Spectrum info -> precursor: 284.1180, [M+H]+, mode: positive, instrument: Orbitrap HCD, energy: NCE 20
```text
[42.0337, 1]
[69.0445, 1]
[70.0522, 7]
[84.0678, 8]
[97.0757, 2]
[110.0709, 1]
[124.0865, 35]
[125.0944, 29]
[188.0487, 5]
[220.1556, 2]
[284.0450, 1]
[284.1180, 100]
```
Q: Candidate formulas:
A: C12H23Cl2NO2 (+0.5 ppm), C11H17N5O2S (+1.5 ppm), C9H19FN3O4P (+3.5 ppm), C10H22ClN3O2S (-5.0 ppm); 12 CHNOPSFCl formulas within 5 ppm
Q: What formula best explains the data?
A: C11H17N5O2S
Q: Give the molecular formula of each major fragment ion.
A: 188.0487 C6H10N3O2S+; 125.0944 C6H11N3+; 124.0865 C6H10N3+
Q: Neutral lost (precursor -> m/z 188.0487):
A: C5H8N2
Q: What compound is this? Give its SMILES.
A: CCc1nn(C)cc1NS(=O)(=O)c1c(C)cnn1C
